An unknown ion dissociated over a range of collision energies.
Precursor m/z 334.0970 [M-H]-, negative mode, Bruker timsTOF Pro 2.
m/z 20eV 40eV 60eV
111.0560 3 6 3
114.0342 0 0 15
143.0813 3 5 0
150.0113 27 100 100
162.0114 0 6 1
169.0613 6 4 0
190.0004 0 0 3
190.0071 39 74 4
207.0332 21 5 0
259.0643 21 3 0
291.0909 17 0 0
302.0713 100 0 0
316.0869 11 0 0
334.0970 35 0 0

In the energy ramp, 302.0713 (C15H13ClN3O2-) starts as the base peak and 150.0113 (C8H5ClN-) ends as it.
- Annotated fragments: 316.0869 C16H15ClN3O2-; 302.0713 C15H13ClN3O2-; 291.0909 C15H16ClN2O2-; 259.0643 C14H12ClN2O-; 207.0332 C10H8ClN2O-; 190.0071 C10H5ClNO-; 150.0113 C8H5ClN-; 114.0342 C8H4N-
- Formula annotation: C16H18ClN3O3
- Suggested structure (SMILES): COC1CC(C(N)=O)N(C(=O)Cn2ccc3ccc(Cl)cc32)C1
